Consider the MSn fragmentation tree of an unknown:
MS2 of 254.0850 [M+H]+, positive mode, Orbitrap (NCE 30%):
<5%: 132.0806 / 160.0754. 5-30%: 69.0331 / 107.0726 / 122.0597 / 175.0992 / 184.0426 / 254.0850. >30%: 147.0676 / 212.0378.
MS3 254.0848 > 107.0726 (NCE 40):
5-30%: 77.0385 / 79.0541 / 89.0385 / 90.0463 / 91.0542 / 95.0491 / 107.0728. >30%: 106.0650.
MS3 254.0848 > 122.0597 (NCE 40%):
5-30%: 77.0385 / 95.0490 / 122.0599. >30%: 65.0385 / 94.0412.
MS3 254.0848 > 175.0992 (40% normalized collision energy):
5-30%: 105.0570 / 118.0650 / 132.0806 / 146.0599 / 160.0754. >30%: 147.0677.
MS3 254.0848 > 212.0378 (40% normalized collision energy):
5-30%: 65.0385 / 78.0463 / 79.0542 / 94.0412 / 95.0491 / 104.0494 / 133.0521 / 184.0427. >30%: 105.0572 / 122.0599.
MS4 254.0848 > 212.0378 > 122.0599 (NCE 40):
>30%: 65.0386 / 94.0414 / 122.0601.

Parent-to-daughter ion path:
C12H16NO3S+ -(C5H7O3S)-> C7H9N+
C12H16NO3S+ -(CH3O2S)-> C11H13NO+
C12H16NO3S+ -(C3H6)-> C9H10NO3S+
1. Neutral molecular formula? C12H15NO3S
2. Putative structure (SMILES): CN(C(=O)C1CC1)c1ccc(S(C)(=O)=O)cc1
